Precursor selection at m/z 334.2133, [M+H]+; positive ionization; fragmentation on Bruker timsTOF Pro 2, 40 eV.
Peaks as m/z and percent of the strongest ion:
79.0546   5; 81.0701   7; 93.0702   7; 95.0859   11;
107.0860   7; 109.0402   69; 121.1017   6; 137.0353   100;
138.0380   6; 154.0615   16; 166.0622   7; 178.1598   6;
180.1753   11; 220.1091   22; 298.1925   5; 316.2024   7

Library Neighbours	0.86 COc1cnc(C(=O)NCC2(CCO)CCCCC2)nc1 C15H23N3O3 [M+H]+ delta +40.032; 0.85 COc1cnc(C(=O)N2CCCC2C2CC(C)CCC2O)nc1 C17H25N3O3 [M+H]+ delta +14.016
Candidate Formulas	C18H27N3O3 (+2.3 ppm), C16H24FN7 (-5.1 ppm), C11H24FN9O2 (+7.0 ppm), C15H31N3O3S (-7.8 ppm); 18 CHNOPSFCl formulas within 10 ppm
Formula	C18H27N3O3
Fragments	220.1091 C11H14N3O2+; 180.1753 C12H22N+; 154.0615 C6H8N3O2+; 137.0353 C6H5N2O2+; 109.0402 C5H5N2O+
Smiles	COc1cnc(C(=O)N2CCCCC2C2CC(C)CCC2O)nc1
